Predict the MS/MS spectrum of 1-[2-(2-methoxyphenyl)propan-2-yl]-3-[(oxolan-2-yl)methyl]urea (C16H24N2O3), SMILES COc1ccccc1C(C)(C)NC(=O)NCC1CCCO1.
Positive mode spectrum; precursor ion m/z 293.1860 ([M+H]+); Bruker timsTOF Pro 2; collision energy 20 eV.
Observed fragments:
<masses>85.064 102.091 121.065 128.070 145.098 149.096</masses>
<heights>9 81 8 2 24 100</heights>
<ion>"C5H9O+" "C5H12NO+" "" "C6H10NO2+" "C6H13N2O2+" "C10H13O+"</ion>
CCS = 165.4
